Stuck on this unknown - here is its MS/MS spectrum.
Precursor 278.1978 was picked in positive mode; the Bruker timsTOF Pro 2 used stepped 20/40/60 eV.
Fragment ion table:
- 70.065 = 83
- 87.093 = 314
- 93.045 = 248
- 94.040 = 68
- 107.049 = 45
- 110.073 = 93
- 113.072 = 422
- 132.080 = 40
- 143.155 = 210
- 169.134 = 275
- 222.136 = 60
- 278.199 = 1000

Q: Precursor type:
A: [M+H]+
Q: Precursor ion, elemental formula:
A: C14H24N5O+
Q: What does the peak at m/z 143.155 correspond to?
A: C8H19N2+
Q: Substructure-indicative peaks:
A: 70.065 = pyrrolinium (proline/pyrrolidine immonium)
Q: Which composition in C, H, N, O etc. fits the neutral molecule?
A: C14H23N5O
Q: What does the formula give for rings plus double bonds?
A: 6
Q: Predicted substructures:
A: tertiary amine, urea, pyrrolidine
Q: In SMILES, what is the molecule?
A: CC(C)(C)N1CCC(NC(=O)NCc2cnccn2)C1
